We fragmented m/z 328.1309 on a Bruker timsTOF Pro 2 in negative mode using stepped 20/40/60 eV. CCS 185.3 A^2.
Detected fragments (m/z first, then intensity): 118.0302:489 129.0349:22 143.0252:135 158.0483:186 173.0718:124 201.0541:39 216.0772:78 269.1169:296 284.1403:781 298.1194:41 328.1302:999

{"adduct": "[M-H]-", "formula": "C17H19N3O4", "smiles": "COc1ccc(-c2cc(C(=O)N3CCC(C)(C(=O)O)C3)[nH]n2)cc1"}
